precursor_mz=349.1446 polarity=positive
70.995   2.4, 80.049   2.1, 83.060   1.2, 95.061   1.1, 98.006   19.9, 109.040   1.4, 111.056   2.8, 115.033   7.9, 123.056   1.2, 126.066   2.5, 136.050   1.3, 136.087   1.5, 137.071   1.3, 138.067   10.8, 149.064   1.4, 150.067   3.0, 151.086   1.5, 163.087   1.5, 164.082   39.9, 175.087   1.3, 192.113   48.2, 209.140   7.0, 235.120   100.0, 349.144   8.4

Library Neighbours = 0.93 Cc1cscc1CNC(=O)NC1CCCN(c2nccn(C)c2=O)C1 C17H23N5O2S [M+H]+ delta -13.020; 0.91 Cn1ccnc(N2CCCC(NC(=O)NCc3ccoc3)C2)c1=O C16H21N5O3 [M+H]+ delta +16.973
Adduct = [M+H]+
Formula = C15H20N6O2S
Fragments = 235.120 C11H15N4O2+, 192.113 C10H14N3O+, 164.082 C8H10N3O+
Rdbe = 9
Groups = urea; piperidine; thiazole
Smiles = Cn1ccnc(N2CCCC(NC(=O)NCc3cscn3)C2)c1=O
Name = 1-[1-(4-methyl-3-oxo-3,4-dihydropyrazin-2-yl)piperidin-3-yl]-3-[(1,3-thiazol-4-yl)methyl]urea
Instrument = Bruker timsTOF Pro 2
Collision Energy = stepped 20/40/60 eV
Ccs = 177.9
